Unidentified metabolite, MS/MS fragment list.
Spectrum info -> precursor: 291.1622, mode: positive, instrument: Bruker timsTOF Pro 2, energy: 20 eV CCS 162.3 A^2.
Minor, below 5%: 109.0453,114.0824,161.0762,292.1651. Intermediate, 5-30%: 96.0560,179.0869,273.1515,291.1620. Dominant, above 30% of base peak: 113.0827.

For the [M+H]+ case the neutral comes to 291.1622 - 1.0073 = 290.1549 Da.
My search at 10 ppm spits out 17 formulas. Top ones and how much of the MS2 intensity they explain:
C12H20F2N4O2 -1.8 ppm, 85%
C15H19FN4O +2.2 ppm, 96%
C18H18N4 +6.1 ppm, 77%
C8H16F2N10 +7.5 ppm, 82%
C12H23FN4OS -9.4 ppm, 80%
Formula C15H19FN4O matches the most product ion signal (+2.2 ppm, 8 rings plus double bonds).
Fragment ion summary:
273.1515 C15H18FN4+, loss of water (H2O)
179.0869 C11H12FO+, loss of C4H8N4
113.0827 C4H9N4+, loss of C11H11FO
109.0453 C7H6F+, loss of C8H14N4O; fluorobenzyl
96.0560 C4H6N3+, loss of C11H14FNO
The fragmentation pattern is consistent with Cc1nc(CNC(=O)CC(C)Cc2cccc(F)c2)n[nH]1, formula C15H19FN4O.
